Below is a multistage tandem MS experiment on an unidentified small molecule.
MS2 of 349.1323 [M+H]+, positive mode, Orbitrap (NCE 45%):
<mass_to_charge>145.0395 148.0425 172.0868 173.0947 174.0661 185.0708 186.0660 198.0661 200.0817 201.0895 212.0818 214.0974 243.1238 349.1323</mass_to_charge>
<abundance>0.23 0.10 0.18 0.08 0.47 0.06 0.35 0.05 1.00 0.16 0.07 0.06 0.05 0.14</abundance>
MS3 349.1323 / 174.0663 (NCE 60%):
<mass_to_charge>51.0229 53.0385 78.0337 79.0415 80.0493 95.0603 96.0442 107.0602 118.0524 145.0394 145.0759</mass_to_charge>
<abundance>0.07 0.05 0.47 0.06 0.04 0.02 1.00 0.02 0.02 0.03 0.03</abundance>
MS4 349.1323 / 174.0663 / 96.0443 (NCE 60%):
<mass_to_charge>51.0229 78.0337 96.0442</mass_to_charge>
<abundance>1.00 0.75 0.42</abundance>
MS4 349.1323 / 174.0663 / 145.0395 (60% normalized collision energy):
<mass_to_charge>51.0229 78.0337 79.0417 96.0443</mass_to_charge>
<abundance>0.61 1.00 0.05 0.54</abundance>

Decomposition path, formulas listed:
C16H21N4O3S+, minus C7H13NO2S gives C9H8N3O+, minus CH3N gives C8H5N2O+
- Which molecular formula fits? C16H20N4O3S
- What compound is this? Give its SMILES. CN(CC1CN(c2cc(=O)n3ccccc3n2)C1)S(=O)(=O)C1CC1
- Known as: N-methyl-N-[(1-{4-oxo-4H-pyrido[1,2-a]pyrimidin-2-yl}azetidin-3-yl)methyl]cyclopropanesulfonamide
